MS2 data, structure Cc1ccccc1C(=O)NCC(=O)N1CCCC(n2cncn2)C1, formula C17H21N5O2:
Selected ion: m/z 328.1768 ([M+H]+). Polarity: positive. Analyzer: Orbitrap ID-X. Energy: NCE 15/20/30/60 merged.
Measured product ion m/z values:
"m/z","I(rel)"
"153.113","100.0"
"119.049","50.1"
"84.081","41.2"
"91.054","28.4"
"176.071","10.9"
"328.176","8.9"
"109.064","8.9"
"56.049","2.9"
